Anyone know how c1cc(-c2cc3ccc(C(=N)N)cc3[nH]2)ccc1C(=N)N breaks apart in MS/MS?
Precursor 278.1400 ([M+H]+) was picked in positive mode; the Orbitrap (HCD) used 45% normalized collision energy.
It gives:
**Minor, ≤ 5 %** 43.0290 [CH3N2+], 234.1030 [C15H12N3+]
**Moderate, 5–30 %** 194.0966 [C14H12N+], 219.0921 [C15H11N2+], 236.1187 [C15H14N3+], 244.0879 [C16H10N3+], 278.1408 [C16H16N5+]
**Major, > 30 %** 261.1139 [C16H13N4+]
